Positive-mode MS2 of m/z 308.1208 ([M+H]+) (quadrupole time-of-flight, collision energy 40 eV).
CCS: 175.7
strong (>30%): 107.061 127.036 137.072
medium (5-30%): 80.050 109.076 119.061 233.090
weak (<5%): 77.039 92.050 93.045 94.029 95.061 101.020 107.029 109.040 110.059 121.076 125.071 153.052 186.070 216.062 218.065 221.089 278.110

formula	C15H15F2N3O2
smiles	O1CCc2nn(CC(=O)NCc3cc(F)cc(F)c3)cc2C1
